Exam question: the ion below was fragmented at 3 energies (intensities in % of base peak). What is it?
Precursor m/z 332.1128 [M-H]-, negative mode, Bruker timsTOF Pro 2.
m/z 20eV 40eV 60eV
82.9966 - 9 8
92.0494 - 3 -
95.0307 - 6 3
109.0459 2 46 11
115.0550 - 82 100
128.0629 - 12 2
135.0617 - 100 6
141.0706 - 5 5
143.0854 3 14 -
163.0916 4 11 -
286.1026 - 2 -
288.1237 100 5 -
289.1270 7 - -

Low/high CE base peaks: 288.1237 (C17H19FNS-) / 115.0550 (C9H7-).
1. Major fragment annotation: 288.1237 C17H19FNS-, 163.0916 C11H12F-, 143.0854 C11H11-, 135.0617 C9H8F-, 128.0629 C10H8-, 115.0550 C9H7-, 109.0459 C7H6F-
2. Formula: C18H20FNO2S
3. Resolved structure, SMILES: O=C(O)c1sccc1CN1CCC(Cc2ccccc2F)CC1
4. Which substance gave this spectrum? 3-({4-[(2-fluorophenyl)methyl]piperidin-1-yl}methyl)thiophene-2-carboxylic acid
